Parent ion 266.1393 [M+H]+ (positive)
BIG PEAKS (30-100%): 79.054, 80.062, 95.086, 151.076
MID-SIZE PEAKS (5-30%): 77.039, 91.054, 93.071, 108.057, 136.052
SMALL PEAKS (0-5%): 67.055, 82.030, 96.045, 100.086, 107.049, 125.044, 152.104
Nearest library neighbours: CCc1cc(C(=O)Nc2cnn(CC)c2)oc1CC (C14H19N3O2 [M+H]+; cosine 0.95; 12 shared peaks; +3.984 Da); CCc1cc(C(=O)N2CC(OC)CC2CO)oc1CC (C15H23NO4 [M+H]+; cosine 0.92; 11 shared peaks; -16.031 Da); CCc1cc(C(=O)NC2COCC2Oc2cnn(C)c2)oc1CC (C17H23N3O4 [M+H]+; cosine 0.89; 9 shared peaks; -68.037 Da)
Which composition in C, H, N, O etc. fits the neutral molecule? C14H19NO4
Substructures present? carboxylic acid; amide; pyrrolidine; furan
Propose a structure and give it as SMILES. CCc1cc(C(=O)N2CCC(C(=O)O)C2)oc1CC
Which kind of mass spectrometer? Bruker timsTOF Pro 2
Collision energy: 60 eV
Collision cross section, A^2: 162.1
